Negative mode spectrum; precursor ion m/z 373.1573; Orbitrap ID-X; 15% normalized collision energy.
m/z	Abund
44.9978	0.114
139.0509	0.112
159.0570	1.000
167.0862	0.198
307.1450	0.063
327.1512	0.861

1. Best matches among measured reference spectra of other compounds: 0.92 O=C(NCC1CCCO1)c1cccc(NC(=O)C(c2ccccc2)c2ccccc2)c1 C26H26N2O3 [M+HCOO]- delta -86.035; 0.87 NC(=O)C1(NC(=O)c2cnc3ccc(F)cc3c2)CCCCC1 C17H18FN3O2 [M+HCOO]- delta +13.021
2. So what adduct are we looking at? [M+HCOO]-
3. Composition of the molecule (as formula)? C19H21FN2O2
4. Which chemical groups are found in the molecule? amide; benzene ring
5. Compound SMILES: c1cccc(C(C(=O)NC(C)C(=O)NCCF)c2ccccc2)c1
